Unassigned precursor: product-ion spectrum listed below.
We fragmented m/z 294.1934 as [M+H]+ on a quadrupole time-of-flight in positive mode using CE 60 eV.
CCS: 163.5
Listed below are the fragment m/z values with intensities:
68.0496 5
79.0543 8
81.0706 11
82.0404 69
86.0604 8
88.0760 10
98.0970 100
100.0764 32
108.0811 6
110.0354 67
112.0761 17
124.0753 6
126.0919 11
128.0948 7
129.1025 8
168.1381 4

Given [M+H]+, one obtains M = 294.1934 - 1.0073 = 293.1861 Da.
Even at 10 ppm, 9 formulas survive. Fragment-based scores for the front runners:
C14H23N5O2 +3.2 ppm, 100%
C9H24ClN9 +6.2 ppm, 67%
C9H21F2N9 -9.1 ppm, 73%
Only C14H23N5O2 explains m/z 100.0764, assigning it to C5H10NO+; C9H21F2N9 does not.
Result: C14H23N5O2 explains the most MS/MS signal at +3.2 ppm, RDBE 6.
Main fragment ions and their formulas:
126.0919 C7H12NO+, loss of C7H12N4O
112.0761 C6H10NO+, loss of C8H14N4O
110.0354 C4H4N3O+, loss of C10H20N2O
100.0764 C5H10NO+, loss of C9H14N4O; methylene-morpholinium
98.0970 C6H12N+, loss of C8H12N4O2
82.0404 C3H4N3+, loss of C11H20N2O2
81.0706 C6H9+, loss of C8H15N5O2
What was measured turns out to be CCC1CN(C(=O)Cc2nc[nH]n2)CC1N1CCOCC1, i.e. C14H23N5O2.
